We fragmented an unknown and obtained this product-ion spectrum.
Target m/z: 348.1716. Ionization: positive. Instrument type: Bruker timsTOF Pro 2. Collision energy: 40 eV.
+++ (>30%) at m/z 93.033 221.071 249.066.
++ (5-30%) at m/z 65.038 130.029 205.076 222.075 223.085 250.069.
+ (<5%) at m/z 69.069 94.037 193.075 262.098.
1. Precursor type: [M+H]+
2. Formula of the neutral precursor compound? C21H21N3O2
3. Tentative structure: CN(C(=O)c1nn(-c2ccccc2)c(=O)c2ccccc12)C1CCCC1
